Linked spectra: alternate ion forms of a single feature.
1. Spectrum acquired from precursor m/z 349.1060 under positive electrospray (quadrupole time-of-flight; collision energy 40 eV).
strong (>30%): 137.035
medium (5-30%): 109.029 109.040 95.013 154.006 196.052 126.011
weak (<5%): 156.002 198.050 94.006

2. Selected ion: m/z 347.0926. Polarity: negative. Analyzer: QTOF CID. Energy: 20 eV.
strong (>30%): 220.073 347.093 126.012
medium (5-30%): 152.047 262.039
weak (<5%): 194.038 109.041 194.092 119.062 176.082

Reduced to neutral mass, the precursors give 348.0987 from 349.1060 as [M+H]+, 348.0999 from 347.0926 as [M-H]-.
Q: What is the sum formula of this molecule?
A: C16H17ClN4O3
Q: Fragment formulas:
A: from the [M-H]- precursor, 220.073 C10H10N3O3-, 194.038 C10H9ClNO-, 152.047 C6H6N3O2-, 126.012 C6H5ClN-, 109.041 C5H5N2O-
Q: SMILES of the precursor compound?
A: Cn1nc(C(=O)NCCCC(=O)Nc2ccc(Cl)cc2)ccc1=O
